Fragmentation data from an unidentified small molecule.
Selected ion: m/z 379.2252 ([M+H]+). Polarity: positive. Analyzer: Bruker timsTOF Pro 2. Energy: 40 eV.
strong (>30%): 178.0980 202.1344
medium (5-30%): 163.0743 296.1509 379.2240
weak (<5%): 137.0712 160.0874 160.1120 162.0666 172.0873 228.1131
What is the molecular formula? C21H26N6O. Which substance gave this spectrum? N-(2-tert-butylpyrimidin-5-yl)-5-methyl-1-[2-(propan-2-yl)phenyl]-1H-1,2,4-triazole-3-carboxamide. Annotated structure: Cc1nc(C(=O)Nc2cnc(C(C)(C)C)nc2)nn1-c1ccccc1C(C)C.
